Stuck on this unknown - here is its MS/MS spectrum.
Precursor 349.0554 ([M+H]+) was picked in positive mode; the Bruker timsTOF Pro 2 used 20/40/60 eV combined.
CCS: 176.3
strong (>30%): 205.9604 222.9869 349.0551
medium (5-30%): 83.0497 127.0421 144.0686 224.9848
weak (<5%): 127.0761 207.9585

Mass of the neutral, [M+H]+ basis: 349.0554 - 1.0073 = 348.0481 Da
The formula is C16H17BrN2O2 (+2.3 ppm, RDBE 9).
Interpreting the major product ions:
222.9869 C9H8BrN2+, loss of C7H10O2
205.9604 C9H5BrN+, loss of C7H13NO2
144.0686 C9H8N2+, loss of C7H10BrO2
127.0421 C9H5N+, loss of C7H13BrNO2
83.0497 C5H7O+, loss of C11H11BrN2O
Cleavage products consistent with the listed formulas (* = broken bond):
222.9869 *Nc1nccc2cc(Br)ccc12
205.9604 *c1nccc2cc(Br)ccc12
144.0686 *Nc1nccc2cc(*)ccc12
127.0421 *c1ccc2c(*)nccc2c1
Confirmed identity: N-(6-bromoisoquinolin-1-yl)-2-(oxan-4-yl)acetamide, C16H17BrN2O2, O=C(CC1CCOCC1)Nc1nccc2cc(Br)ccc12
